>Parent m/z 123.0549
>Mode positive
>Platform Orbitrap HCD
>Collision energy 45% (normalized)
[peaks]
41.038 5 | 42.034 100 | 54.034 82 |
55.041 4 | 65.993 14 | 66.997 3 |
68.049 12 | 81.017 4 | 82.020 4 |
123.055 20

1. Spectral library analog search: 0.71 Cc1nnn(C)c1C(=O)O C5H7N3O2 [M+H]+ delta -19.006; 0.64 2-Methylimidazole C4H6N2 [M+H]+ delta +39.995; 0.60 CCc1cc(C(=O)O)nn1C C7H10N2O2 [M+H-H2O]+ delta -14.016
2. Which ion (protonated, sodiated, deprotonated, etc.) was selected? [M+H-H2O]+
3. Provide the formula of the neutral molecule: C6H8N2O2
4. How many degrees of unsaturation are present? 4
5. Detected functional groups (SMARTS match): carboxylic acid, pyrazole
6. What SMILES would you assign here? Cc1cn(C)nc1C(=O)O
